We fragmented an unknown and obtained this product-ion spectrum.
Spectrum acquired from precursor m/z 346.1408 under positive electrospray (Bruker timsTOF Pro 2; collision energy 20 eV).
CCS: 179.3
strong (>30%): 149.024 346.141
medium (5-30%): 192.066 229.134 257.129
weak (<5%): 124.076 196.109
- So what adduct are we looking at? [M+H]+
- Elemental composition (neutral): C17H19N3O5
- Proper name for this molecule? 4-(1,3-dioxaindane-4-carbonyl)-2-[5-(propan-2-yl)-1,3,4-oxadiazol-2-yl]morpholine
- Any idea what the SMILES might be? CC(C)c1nnc(C2CN(C(=O)c3cccc4c3OCO4)CCO2)o1
